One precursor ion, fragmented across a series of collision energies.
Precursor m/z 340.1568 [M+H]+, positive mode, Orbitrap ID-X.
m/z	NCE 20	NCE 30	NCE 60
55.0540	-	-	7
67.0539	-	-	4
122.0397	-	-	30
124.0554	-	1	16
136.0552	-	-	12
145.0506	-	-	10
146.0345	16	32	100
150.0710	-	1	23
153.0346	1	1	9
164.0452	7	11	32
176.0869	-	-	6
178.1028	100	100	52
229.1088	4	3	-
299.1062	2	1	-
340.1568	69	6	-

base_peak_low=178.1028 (C11H13FN+); base_peak_high=146.0345 (C7H4N3O+)
- Write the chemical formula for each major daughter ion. 178.1028 C11H13FN+; 150.0710 C9H9FN+; 146.0345 C7H4N3O+; 145.0506 C7H5N4+; 136.0552 C8H7FN+; 124.0554 C7H7FN+; 122.0397 C7H5FN+
- Molecular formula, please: C18H18FN5O
- Assigned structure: O=C(NC1CCCN(c2ccccc2F)C1)c1cnn2cccnc12
